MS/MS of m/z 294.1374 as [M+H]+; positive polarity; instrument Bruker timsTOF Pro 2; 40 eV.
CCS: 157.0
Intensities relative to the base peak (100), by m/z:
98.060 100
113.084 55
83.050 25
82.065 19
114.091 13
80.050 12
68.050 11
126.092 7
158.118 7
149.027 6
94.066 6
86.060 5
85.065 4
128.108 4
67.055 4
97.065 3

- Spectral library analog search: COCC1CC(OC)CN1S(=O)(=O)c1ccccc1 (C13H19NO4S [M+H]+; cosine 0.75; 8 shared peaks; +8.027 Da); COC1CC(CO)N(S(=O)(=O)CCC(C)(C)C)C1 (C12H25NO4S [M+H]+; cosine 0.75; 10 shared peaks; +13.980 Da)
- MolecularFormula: C12H23NO5S
- Fragment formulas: 126.092 C7H12NO+, 114.091 C6H12NO+, 113.084 C6H11NO+, 98.060 C5H8NO+, 83.050 C5H7O+, 82.065 C5H8N+, 80.050 C5H6N+, 68.050 C4H6N+
- Propose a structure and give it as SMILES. COCC1CC(OC)CN1S(=O)(=O)CC1CCOC1
